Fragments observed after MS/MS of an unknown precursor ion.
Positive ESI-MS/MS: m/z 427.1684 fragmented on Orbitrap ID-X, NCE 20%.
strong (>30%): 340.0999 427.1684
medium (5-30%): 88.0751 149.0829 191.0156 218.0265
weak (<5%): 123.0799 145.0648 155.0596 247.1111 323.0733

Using [M+H]+, the arithmetic 427.1684 - 1.0073 gives 426.1611 Da for M.
Formula: C23H26N2O4S, -0.5 ppm, RDBE 12 (one of 102 candidates at 5 ppm).
Fragment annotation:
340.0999 C19H18NO3S+, loss of morpholine (C4H9NO)
218.0265 C11H8NO2S+, loss of C12H19NO2
191.0156 C10H7O2S+, loss of C13H20N2O2
149.0829 C9H11NO+, loss of C14H16NO3S
123.0799 C8H11O+, loss of C15H16N2O3S
88.0751 C4H10NO+, loss of C19H17NO3S
Substructures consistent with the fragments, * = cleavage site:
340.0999 *C(CNS(=O)(=O)c1cccc2ccccc12)c1cccc(OC)c1
218.0265 *CNS(=O)(=O)c1cccc2ccccc12
191.0156 *S(=O)(=O)c1cccc2ccccc12
149.0829 *NCC(*)c1cccc(OC)c1
Candidate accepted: c1cc(OC)cc(C(CNS(=O)(=O)c2cccc3ccccc23)N2CCOCC2)c1, C23H26N2O4S.
